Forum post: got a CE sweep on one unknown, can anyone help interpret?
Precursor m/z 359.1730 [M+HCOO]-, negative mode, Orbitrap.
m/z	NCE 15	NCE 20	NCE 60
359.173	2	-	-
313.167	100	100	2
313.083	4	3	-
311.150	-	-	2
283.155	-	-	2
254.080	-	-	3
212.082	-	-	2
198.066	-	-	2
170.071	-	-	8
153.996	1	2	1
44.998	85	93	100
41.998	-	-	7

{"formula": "C17H22N4O2", "smiles": "N(c1cccc(C(=O)NC(CO)C(C)CC)c1)c1ncccn1"}
